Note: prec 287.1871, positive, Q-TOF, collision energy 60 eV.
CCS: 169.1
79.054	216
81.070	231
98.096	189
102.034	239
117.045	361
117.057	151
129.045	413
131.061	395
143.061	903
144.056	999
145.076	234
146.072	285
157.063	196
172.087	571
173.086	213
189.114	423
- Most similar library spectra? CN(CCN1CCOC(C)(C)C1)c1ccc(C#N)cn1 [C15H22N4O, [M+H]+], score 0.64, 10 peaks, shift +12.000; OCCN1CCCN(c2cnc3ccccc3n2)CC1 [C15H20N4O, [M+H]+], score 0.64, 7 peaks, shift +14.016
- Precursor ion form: [M+H]+
- Monoisotopic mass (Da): 286.1794
- Identify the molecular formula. C16H22N4O
- Which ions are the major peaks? 189.114 C10H13N4+; 172.087 C10H10N3+; 144.056 C8H6N3+; 143.061 C9H7N2+; 129.045 C8H5N2+
- Structure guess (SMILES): CN(C)c1nc(NC2CCCOCC2)nc2ccccc12
